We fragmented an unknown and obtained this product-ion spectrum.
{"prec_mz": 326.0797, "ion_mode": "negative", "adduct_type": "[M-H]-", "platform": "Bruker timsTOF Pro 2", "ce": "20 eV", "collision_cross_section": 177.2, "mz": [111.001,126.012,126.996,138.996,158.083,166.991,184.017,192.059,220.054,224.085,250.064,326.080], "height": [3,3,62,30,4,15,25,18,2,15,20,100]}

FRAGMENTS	250.064 C13H13ClNO2-, 192.059 C11H11ClN-, 184.017 C8H7ClNO2-, 138.996 C7H4ClO-, 126.996 C6H4ClO-
FORMULA	C15H18ClNO5
GROUPS	carboxylic acid, amide, methoxy, benzene ring, pyrrolidine, aryl chloride
SMILES	c1(Cl)ccc(OCC(=O)N2CCC(COC)(C(=O)O)C2)cc1
